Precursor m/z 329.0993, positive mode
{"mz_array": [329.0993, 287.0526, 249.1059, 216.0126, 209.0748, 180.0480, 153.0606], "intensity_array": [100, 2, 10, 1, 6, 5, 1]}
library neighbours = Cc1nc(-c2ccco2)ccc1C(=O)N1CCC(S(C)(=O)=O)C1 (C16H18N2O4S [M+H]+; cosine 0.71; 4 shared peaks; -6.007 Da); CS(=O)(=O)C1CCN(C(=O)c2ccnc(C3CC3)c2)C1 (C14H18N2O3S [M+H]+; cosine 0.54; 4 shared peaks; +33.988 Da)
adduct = [M+H]+
formula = C14H20N2O3S2
fragments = 249.1059 C13H17N2OS+; 209.0748 C10H13N2OS+; 180.0480 C9H10NOS+
name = 2-(cyclopropylmethyl)-5-(3-methanesulfonylpyrrolidine-1-carbonyl)-4-methyl-1,3-thiazole
smiles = Cc1nc(CC2CC2)sc1C(=O)N1CCC(S(C)(=O)=O)C1
instrument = Orbitrap ID-X
collision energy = NCE 20
